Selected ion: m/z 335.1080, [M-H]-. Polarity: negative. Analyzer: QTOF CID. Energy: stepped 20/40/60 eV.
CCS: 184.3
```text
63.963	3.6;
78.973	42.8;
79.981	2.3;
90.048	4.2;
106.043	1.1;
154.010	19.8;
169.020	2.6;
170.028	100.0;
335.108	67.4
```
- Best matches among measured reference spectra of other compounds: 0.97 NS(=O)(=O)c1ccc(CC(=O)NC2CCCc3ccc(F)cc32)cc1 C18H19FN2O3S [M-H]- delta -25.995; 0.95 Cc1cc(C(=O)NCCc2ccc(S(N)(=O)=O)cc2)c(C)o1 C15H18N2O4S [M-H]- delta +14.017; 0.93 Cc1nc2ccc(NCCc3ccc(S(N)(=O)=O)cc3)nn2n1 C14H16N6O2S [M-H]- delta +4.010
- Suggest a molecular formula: C16H20N2O4S
- Fragmentation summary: 170.028 C7H8NO2S-; 154.010 C7H6O2S-; 78.973 HNO2S-
- Predicted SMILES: S(N)(=O)(=O)c1ccc(CCNC(=O)c2c(C)oc(C)c2C)cc1
